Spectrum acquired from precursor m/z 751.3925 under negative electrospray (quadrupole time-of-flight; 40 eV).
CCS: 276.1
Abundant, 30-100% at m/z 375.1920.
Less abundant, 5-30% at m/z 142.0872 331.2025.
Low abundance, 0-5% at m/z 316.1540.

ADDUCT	[2M-H]-
NEUTRAL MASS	376.1998
FORMULA	C20H28N2O5
FRAGMENTS	375.1920 C20H27N2O5-; 331.2025 C19H27N2O3-; 142.0872 C7H12NO2-
GROUPS	carboxylic acid; amide; benzene ring; piperidine
SMILES	CCOc1ccccc1C(CC(=O)N1CCCC(C(=O)O)C1C)NC(C)=O
